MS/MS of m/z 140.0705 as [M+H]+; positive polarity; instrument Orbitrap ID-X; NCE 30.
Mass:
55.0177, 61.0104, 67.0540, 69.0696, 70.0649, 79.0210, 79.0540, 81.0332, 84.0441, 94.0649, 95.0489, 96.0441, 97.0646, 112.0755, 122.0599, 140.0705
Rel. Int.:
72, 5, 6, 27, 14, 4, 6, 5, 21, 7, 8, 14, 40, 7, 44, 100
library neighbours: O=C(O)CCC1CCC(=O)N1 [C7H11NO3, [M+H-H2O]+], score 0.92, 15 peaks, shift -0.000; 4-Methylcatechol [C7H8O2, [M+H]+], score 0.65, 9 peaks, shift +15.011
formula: C7H9NO2
diagnostic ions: 70.0649 = pyrrolinium (proline/pyrrolidine immonium)
class: Pyrrolizidines / Pyrrolizidinones
smiles: O=C1CCC2CCC(=O)N12
name: Rolziracetam
